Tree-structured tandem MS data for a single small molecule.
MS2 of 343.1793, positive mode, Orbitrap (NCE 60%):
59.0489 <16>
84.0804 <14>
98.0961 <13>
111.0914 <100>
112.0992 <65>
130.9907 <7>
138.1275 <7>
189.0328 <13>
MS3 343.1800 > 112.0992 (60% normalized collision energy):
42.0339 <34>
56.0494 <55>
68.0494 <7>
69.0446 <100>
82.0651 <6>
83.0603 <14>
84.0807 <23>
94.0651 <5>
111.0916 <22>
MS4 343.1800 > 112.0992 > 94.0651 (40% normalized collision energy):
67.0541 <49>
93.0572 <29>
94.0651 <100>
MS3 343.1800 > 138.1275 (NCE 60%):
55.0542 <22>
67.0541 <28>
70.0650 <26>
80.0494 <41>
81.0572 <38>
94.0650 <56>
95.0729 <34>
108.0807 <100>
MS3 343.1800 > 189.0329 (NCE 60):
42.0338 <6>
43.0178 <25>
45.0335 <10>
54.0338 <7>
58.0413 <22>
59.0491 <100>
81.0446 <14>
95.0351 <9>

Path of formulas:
C15H27N4O3S+ -(C9H15N2O3S)-> C6H12N2+ -(H4N)-> C6H8N+
C15H27N4O3S+ -(C6H11N3O3S)-> C9H16N+
C15H27N4O3S+ -(C9H18N2)-> C6H9N2O3S+
Anyone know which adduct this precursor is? [M+H]+
Chemical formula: C15H26N4O3S
Identify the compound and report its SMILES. COCCn1cc(S(=O)(=O)N2CC(N3CCCC3)CC2C)cn1
